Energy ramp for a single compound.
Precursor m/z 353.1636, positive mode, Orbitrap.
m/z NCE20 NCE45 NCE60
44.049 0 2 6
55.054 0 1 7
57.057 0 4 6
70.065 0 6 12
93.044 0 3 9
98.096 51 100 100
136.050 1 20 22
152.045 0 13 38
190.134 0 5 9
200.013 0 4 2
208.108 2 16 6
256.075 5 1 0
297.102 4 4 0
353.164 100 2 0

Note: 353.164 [C16H25N4O3S+] is the top peak at low CE, replaced by 98.096 [C6H12N+] once the energy is high.
Adduct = [M+H]+
Formula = C16H24N4O3S
Name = 6-(AZEPANE-1-SULFONYL)-2-BUTYL-2H,3H-[1,2,4]TRIAZOLO[4,3-A]PYRIDIN-3-ONE
Smiles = CCCCn1nc2ccc(S(=O)(=O)N3CCCCCC3)cn2c1=O
